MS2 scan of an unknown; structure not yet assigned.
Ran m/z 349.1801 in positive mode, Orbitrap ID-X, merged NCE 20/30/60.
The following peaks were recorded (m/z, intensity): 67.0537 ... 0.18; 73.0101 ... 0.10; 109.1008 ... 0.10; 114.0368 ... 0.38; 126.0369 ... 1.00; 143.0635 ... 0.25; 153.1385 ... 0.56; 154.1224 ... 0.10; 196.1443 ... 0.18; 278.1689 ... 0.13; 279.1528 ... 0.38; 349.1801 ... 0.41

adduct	[M+H]+
neutral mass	348.1732
formula	C16H24N6OS
groups	amide, thiazole
smiles	Cc1csc(CCNC(=O)CC2(Cn3cnnn3)CCCCC2)n1
